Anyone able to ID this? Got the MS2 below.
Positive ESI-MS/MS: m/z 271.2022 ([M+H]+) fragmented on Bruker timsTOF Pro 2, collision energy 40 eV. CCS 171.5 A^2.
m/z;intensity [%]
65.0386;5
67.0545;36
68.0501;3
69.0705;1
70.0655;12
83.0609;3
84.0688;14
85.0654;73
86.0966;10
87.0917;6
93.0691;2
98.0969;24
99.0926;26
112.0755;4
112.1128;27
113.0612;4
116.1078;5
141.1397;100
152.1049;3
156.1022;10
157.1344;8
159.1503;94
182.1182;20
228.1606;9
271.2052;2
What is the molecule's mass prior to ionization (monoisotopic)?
270.1943
What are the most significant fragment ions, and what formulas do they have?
159.1503 C8H19N2O+, 141.1397 C8H17N2+, 85.0654 C5H9O+
Note: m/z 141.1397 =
C8H17N2+
The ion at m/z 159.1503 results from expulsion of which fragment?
C6H8O2
Elemental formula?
C14H26N2O3
What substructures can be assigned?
amide; alcohol; tertiary amine; piperazine
In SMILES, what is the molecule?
CCC(O)CN1CCN(C(=O)C2CCOCC2)CC1
